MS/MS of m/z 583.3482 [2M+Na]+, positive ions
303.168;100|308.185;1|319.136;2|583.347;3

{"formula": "C15H24N2O3", "fragments": "303.168 C15H24N2NaO3+", "instrument": "Bruker timsTOF Pro 2", "collision_energy": "20 eV", "ccs": "291.8"}
